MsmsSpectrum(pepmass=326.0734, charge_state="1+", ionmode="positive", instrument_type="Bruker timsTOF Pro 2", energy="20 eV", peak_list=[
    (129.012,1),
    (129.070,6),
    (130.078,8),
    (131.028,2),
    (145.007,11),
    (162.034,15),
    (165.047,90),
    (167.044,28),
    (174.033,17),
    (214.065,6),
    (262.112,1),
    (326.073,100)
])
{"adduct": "[M+H]+", "formula": "C14H16ClN3O2S", "smiles": "Cn1cnc(S(=O)(=O)N2CCCC2c2ccc(Cl)cc2)c1"}
